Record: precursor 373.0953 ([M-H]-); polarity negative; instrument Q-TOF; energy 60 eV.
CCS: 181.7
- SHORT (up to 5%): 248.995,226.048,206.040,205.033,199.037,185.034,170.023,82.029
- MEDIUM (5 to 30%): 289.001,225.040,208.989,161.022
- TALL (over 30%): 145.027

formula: C15H17F3N4O2S
smiles: O=S(=O)(Nc1ncn(C2CCCCC2)n1)c1cccc(C(F)(F)F)c1
